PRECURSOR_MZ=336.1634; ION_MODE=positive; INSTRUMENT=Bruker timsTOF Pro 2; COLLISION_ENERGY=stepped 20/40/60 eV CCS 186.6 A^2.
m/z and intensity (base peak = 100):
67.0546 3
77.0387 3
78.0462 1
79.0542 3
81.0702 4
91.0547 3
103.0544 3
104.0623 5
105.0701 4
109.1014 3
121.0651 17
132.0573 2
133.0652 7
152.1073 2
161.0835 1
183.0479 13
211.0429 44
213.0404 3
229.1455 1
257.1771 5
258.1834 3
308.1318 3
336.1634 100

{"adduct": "[M+H]+", "formula": "C18H25NO3S", "smiles": "Cc1cc(S(C)(=O)=O)cc(C(=O)N2CCC3(CCC3)CC2)c1C"}
